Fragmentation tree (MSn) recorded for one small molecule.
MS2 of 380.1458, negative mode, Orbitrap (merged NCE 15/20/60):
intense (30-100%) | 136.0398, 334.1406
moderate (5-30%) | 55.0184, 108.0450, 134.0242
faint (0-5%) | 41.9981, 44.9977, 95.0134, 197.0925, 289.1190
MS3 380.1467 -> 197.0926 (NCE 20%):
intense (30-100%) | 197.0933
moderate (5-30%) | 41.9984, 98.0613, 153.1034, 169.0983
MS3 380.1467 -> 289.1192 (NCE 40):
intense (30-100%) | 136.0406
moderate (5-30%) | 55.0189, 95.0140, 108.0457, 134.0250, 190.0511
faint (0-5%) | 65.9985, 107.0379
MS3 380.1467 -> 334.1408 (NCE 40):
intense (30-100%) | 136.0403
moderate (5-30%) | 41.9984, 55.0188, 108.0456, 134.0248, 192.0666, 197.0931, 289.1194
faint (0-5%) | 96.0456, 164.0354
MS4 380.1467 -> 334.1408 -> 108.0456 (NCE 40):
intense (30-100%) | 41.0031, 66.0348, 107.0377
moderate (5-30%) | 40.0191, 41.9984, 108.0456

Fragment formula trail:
C17H22N3O7- -(C8H9NO4)-> C9H13N2O3-
C17H22N3O7- -(C2H5NO3)-> C15H17N2O4-
C17H22N3O7- -(CH2O2)-> C16H20N3O5- -(C10H14N2O4)-> C6H6NO-
Q: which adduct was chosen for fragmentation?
[M+HCOO]-
Neutral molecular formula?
C16H21N3O5
Propose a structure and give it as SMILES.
CC(C(=O)Nc1ccc2c(c1)OCO2)N1CCCC(O)(C(N)=O)C1
